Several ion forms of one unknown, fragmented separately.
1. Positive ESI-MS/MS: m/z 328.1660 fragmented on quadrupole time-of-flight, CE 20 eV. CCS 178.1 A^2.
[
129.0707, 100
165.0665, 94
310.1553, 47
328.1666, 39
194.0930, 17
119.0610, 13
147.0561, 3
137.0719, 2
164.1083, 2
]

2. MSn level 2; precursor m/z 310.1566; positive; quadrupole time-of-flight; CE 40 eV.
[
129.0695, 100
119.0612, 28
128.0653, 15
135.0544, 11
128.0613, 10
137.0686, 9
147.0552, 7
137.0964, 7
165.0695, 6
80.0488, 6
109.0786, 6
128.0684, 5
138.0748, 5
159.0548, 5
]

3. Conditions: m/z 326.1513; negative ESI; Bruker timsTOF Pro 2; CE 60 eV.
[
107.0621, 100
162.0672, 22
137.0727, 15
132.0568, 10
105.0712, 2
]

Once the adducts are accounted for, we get 327.1587 from 328.1660 as [M+H]+, 327.1599 from 310.1566 as [M+H-H2O]+, 327.1586 from 326.1513 as [M-H]-.
Question: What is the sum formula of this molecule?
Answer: C18H21N3O3
Question: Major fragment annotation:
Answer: from the [M+H]+ precursor, 310.1553 C18H20N3O2+; 194.0930 C9H12N3O2+; 165.0665 C8H9N2O2+; 129.0707 C10H9+; 119.0610 C7H7N2+
Question: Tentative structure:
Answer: C1(O)(CNC(=O)c2c[nH]nc2C2CCOC2)Cc2ccccc2C1
Question: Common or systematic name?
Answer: N-[(2-hydroxy-2,3-dihydro-1H-inden-2-yl)methyl]-3-(oxolan-3-yl)-1H-pyrazole-4-carboxamide
